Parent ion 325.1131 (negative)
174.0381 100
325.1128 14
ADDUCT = [M-H]-
CANDIDATE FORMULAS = C11H17F3N4O4 (+0.6 ppm), C17H18N4OS (+0.7 ppm), C14H25ClFO3P (-3.1 ppm), C14H16F6N2 (-4.3 ppm); 53 CHNOPSFCl formulas within 10 ppm
FORMULA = C17H18N4OS
FRAGMENTS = 174.0381 C10H8NS-
GROUPS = amide, benzene ring, pyrazole, thiazole
NAME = 2-benzyl-N-[2-(1-methyl-1H-pyrazol-5-yl)ethyl]-1,3-thiazole-5-carboxamide
SMILES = Cn1nccc1CCNC(=O)c1cnc(Cc2ccccc2)s1
INSTRUMENT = Bruker timsTOF Pro 2
COLLISION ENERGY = 20 eV
CCS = 187.2
